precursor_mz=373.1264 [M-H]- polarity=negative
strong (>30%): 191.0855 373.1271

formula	C16H26N2O4S2
rdbe	5
smiles	CCc1ccc(CS(=O)(=O)N2CCCCC2CNS(C)(=O)=O)cc1
instrument	Bruker timsTOF Pro 2
collision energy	20 eV
ccs	187.6
